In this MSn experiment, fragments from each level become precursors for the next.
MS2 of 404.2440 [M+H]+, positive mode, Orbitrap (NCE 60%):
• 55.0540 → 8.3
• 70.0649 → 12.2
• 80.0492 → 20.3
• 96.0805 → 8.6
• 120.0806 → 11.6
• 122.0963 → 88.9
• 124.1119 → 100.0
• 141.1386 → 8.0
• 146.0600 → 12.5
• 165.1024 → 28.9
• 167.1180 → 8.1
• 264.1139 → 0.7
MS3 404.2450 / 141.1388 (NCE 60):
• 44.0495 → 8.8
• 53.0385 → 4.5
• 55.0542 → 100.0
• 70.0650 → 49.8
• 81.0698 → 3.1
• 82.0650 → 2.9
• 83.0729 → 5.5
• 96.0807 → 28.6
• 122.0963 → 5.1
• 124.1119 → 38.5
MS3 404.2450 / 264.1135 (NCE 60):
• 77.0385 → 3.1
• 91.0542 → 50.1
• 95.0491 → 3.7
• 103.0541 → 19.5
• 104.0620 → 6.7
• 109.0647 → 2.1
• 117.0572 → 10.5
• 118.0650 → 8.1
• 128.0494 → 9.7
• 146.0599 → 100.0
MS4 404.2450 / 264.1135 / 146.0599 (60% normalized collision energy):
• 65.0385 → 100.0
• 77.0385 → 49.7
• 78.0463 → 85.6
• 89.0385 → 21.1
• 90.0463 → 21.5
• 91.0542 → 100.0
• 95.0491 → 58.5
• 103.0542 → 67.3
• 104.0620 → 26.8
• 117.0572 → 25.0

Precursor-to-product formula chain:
C24H30N5O+, minus C16H13N3O gives C8H17N2+
C24H30N5O+, minus C8H16N2 gives C16H14N3O+, minus C7H6N2 gives C9H8NO+
Formula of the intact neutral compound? C24H29N5O. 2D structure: O=C(NCc1cccc(Cn2cnc3ccccc32)c1)NC1CCN2CCCC2C1.
